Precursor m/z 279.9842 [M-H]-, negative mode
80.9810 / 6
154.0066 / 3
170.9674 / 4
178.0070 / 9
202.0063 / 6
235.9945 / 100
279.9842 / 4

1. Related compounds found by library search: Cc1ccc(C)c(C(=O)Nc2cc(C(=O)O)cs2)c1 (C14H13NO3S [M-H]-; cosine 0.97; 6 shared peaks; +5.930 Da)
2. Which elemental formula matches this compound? C12H8ClNO3S
3. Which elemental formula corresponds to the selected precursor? C12H7ClNO3S-
4. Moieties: carboxylic acid, amide, benzene ring, thiophene, aryl chloride
5. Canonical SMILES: O=C(O)c1csc(NC(=O)c2ccc(Cl)cc2)c1
6. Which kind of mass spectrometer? Bruker timsTOF Pro 2
7. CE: 20 eV
8. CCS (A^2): 158.2
